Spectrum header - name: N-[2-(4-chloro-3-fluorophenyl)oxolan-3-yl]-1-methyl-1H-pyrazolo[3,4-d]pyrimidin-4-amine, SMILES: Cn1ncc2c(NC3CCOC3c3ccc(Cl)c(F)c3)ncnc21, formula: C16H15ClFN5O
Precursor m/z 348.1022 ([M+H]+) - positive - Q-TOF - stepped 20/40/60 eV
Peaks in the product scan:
Peak: 348.103 / 1000
Peak: 330.092 / 102
Peak: 318.093 / 73
Peak: 315.069 / 47
Peak: 294.116 / 40
Peak: 277.065 / 40
Peak: 199.034 / 50
Peak: 181.022 / 26
Peak: 156.986 / 44
Peak: 150.078 / 114
Peak: 146.053 / 100
Peak: 143.007 / 392
Peak: 134.054 / 64
Peak: 133.050 / 92
Peak: 107.030 / 23
CCS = 179.6
